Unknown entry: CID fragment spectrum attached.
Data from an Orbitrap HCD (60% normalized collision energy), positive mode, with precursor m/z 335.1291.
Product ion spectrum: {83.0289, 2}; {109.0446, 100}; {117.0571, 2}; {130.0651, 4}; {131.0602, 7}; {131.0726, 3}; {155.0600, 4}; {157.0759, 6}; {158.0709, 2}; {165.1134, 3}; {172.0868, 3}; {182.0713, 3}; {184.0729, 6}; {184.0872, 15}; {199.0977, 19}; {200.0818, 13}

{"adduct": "[M+H]+", "precursor_ion": "C19H16FN4O+", "fragments": "199.0977 C11H11N4+, 157.0759 C10H9N2+, 155.0600 C10H7N2+, 131.0602 C8H7N2+, 109.0446 C7H6F+", "formula": "C19H15FN4O", "groups": "benzene ring, pyrazole, aryl fluoride", "smiles": "Cn1nccc1-c1cccc(-c2noc(Cc3ccccc3F)n2)c1", "name": "5-[(2-FLUOROPHENYL)METHYL]-3-[3-(1-METHYL-1H-PYRAZOL-5-YL)PHENYL]-1,2,4-OXADIAZOLE"}
